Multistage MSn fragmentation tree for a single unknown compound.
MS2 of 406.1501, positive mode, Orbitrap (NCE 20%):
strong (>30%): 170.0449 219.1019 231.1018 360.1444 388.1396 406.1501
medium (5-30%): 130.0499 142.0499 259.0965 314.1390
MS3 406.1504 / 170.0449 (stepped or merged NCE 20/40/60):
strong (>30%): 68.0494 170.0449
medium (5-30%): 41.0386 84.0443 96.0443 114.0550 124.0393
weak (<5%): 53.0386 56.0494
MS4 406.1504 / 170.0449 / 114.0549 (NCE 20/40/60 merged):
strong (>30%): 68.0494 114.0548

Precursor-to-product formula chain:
C20H24NO8+, minus C13H16O4 gives C7H8NO4+, minus C2O2 gives C5H8NO2+
Q: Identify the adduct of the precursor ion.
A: [M+H]+
Q: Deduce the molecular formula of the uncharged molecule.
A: C20H23NO8
Q: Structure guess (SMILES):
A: c1cc(OCC(=O)NC(CCC(=O)O)C(=O)O)c(C)c2oc(=O)cc(CCC)c12
Q: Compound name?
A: EiM07-16914
